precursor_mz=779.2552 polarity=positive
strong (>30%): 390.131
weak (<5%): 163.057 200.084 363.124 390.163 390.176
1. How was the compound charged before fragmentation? [2M+H]+
2. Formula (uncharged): C19H15N7O3
3. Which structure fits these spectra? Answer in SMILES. Cc1ccc(-c2ncc[nH]2)cc1NC(=O)c1cn(-c2cccc([N+](=O)[O-])c2)nn1
4. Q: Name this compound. N-[5-(1H-imidazol-2-yl)-2-methylphenyl]-1-(3-nitrophenyl)-1H-1,2,3-triazole-4-carboxamide
5. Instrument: Bruker timsTOF Pro 2
6. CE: 40 eV
7. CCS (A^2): 273.1
